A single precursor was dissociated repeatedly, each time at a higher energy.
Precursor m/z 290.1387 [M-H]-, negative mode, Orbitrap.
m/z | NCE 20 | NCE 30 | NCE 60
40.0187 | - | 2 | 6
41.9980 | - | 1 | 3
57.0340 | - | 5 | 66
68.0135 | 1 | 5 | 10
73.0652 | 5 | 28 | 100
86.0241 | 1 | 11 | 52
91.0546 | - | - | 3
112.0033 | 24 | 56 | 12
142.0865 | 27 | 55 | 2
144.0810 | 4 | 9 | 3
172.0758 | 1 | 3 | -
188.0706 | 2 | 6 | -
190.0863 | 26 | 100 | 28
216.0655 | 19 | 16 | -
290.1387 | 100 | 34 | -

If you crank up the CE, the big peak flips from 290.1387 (C16H20NO4-) to 73.0652 (C4H9O-).
FRAGMENTS: 216.0655 C12H10NO3-, 190.0863 C11H12NO2-, 142.0865 C7H12NO2-, 112.0033 C4H2NO3-, 86.0241 C3H4NO2-, 73.0652 C4H9O-, 68.0135 C3H2NO-, 57.0340 C3H5O-
FORMULA: C16H21NO4
SMILES: C1(c2ccccc2)CC(C(=O)O)N(C(=O)OC(C)(C)C)C1
